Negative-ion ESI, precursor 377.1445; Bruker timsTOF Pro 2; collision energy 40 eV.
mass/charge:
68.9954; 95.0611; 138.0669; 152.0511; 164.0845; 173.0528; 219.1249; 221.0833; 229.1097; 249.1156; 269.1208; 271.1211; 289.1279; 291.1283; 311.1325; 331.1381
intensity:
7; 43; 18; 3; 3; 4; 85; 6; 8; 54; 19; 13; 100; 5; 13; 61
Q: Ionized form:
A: [M+HCOO]-
Q: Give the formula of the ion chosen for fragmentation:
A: C15H20F3N4O4-
Q: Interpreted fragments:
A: 331.1381 C14H18F3N4O2-; 311.1325 C14H17F2N4O2-; 289.1279 C12H16F3N4O-; 249.1156 C12H14FN4O-; 229.1097 C12H13N4O-; 219.1249 C11H15N4O-; 138.0669 C6H8N3O-; 95.0611 C5H7N2-
Q: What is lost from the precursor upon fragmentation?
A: CH2O2 (formic acid from the adduct) to 331.1381
Q: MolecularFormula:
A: C14H19F3N4O2
Q: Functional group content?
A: amide, piperidine, pyrazole, trifluoromethyl
Q: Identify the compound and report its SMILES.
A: FC(F)(F)C1CCC(NC(=O)c2cnn(CC)c2)CN1C(C)=O
Q: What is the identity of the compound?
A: N-[1-acetyl-6-(trifluoromethyl)piperidin-3-yl]-1-ethyl-1H-pyrazole-4-carboxamide
